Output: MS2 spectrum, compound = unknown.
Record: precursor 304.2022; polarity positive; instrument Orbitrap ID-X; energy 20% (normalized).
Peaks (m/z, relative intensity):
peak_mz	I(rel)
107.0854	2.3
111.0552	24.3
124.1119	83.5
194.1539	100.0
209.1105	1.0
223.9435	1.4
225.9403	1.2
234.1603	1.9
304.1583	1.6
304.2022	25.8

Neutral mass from [M+H]+: 304.2022 - 1.0073 = 303.1949 Da.
Considering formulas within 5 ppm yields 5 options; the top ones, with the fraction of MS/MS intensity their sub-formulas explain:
C17H25N3O2 +0.8 ppm, 98%
C14H26FN3O3 -3.0 ppm, 97%
C15H30NO3P -4.6 ppm, 86%
Best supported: C17H25N3O2, mass error +0.8 ppm, RDBE 7.
Which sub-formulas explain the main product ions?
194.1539 C12H20NO+, loss of C5H6N2O
124.1119 C8H14N+, loss of C9H12N2O2
111.0552 C5H7N2O+, loss of C12H19NO
This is 1-(3a-{[(5-methylpyrimidin-2-yl)oxy]methyl}-octahydrocyclopenta[c]pyrrol-2-yl)-2-methylpropan-1-one (C17H25N3O2): Cc1cnc(OCC23CCCC2CN(C(=O)C(C)C)C3)nc1
